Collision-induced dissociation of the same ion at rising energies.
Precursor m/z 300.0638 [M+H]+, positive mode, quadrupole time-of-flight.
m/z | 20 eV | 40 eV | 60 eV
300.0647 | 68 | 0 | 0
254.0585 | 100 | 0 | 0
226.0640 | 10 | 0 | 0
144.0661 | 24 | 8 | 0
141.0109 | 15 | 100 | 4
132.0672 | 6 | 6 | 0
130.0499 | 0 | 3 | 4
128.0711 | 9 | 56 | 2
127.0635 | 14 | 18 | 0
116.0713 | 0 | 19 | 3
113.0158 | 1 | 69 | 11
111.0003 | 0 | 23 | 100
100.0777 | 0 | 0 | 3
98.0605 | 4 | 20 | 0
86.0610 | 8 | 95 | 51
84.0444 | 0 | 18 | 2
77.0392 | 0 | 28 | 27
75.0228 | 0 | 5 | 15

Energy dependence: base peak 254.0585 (C12H13ClNO3+) at low CE -> 111.0003 (C6H4Cl+) at high CE.
{"fragments": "254.0585 C12H13ClNO3+; 144.0661 C6H10NO3+; 141.0109 C7H6ClO+; 128.0711 C6H10NO2+; 127.0635 C6H9NO2+; 116.0713 C5H10NO2+; 113.0158 C6H6Cl+; 111.0003 C6H4Cl+", "formula": "C13H14ClNO5", "smiles": "O=C(O)C1CN(C(=O)COc2ccccc2Cl)CCO1"}
